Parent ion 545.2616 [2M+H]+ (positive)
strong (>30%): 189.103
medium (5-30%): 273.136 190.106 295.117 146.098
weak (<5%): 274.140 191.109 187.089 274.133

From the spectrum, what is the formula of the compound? C14H16N4O2
Major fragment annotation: 273.136 C14H17N4O2+; 189.103 C11H13N2O+; 146.098 C10H12N+
Please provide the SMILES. C1Cc2ccc(NC(C)c3nc(C)no3)cc2C(=O)N1
Instrument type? Bruker timsTOF Pro 2
Energy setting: stepped 20/40/60 eV
Collision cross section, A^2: 228.5
